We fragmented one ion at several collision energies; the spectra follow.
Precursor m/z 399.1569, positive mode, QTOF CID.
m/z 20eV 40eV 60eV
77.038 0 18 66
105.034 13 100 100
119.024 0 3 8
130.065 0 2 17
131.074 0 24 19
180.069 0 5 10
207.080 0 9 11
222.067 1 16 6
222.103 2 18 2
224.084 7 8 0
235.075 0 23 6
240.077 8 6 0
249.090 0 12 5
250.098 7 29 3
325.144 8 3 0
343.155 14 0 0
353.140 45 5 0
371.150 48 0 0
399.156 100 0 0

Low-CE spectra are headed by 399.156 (C22H19N6O2+); high-CE spectra are headed by 105.034 (C7H5O+).
Q: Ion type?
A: [M+H]+
Q: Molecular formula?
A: C22H18N6O2
Q: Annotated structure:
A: Cc1cccc(-n2cc(C(=O)Nc3ccc(NC(=O)c4ccccc4)nc3)nn2)c1
Q: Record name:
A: N-(6-benzamidopyridin-3-yl)-1-(3-methylphenyl)-1H-1,2,3-triazole-4-carboxamide
